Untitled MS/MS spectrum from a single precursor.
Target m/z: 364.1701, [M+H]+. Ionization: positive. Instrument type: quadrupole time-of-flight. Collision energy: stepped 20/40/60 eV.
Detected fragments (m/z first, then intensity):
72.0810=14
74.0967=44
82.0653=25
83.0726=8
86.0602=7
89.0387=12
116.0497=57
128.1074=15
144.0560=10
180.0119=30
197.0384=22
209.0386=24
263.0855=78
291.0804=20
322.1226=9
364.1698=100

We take [M+H]+, so the intact neutral weighs 364.1701 - 1.0073 = 363.1628 Da.
10 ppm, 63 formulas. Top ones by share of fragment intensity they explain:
C16H19F2N7O +2.5 ppm, 88%
C18H25N3O3S +3.2 ppm, 98%
C19H18FN7 +5.6 ppm, 78%
C12H26N7O2PS +6.0 ppm, 90%
With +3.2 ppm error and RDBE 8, C18H25N3O3S fits the fragments better than the alternatives.
Annotated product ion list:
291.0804 C14H15N2O3S+, loss of C4H11N
263.0855 C13H15N2O2S+, loss of C5H11NO
180.0119 C8H6NO2S+, loss of C10H20N2O
128.1074 C7H14NO+, loss of C11H12N2O2S
116.0497 C8H6N+, loss of C10H20N2O3S
82.0653 C5H8N+, loss of C13H18N2O3S
74.0967 C4H12N+, loss of C14H14N2O3S
The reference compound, Cc1cccc(S(=O)(=O)N2CCC(C(=O)N(C)C(C)C)CC2)c1C#N, has the formula C18H25N3O3S.
